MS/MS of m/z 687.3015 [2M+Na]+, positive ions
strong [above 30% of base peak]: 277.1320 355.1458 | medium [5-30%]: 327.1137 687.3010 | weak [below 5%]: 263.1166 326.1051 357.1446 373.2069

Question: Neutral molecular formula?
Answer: C18H24N2O2S
Question: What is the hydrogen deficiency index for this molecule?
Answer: 8
Question: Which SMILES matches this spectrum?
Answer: CCS(=O)C1CCCC(NC(=O)c2c(C)[nH]c3ccccc23)C1
Question: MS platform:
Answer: Bruker timsTOF Pro 2
Question: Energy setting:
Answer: stepped 20/40/60 eV
Question: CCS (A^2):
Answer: 254.9
